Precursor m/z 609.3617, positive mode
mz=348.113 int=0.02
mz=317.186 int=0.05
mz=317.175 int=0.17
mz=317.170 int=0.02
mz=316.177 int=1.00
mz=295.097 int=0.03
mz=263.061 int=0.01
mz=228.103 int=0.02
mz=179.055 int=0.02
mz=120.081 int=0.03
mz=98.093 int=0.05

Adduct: [2M+Na]+
Formula: C14H23N5O2
Smiles: CCC(C)C(=O)N1CCCC(C(=O)Nc2ncnn2C)C1
Name: N-(1-methyl-1H-1,2,4-triazol-5-yl)-1-(2-methylbutanoyl)piperidine-3-carboxamide
Instrument: Bruker timsTOF Pro 2
Collision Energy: 60 eV
Ccs: 248.8
